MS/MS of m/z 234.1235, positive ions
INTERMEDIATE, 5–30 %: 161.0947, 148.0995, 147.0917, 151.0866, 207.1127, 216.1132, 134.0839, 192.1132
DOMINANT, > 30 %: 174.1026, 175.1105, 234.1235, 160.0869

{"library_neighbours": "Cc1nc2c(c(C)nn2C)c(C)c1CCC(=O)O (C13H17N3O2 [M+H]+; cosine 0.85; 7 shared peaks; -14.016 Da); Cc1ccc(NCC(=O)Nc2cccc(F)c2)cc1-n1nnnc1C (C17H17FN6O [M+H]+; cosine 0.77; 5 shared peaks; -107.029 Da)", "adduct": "[M+H]+", "candidate_formulas": "C12H15N3O2 (-0.9 ppm), C7H16ClN7 (+2.8 ppm), C7H15F4N3O (+4.7 ppm)", "formula": "C12H15N3O2", "smiles": "Cc1cc2nc(C)c(CCC(=O)O)c(C)n2n1", "instrument": "Orbitrap ID-X", "collision_energy": "NCE 45%"}
